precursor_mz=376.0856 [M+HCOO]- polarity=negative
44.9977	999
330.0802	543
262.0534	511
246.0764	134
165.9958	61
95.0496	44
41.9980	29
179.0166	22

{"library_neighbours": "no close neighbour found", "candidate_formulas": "C17H17NO4S (-1.3 ppm), C11H18N5O3PS (+1.8 ppm), C18H18FNS2 (+2.8 ppm), C7H19Cl2N9S (+3.9 ppm), C14H18FNO5S (-4.8 ppm); 34 CHNOPSFCl formulas within 5 ppm", "formula": "C17H17NO4S", "precursor_ion": "C18H18NO6S-", "rdbe": "10", "groups": "amide, alcohol, furan, thiophene", "smiles": "Cc1cc(C(=O)NCC(O)(c2ccsc2)c2ccco2)c(C)o1", "instrument": "Orbitrap ID-X", "collision_energy": "merged NCE 15/20/60"}
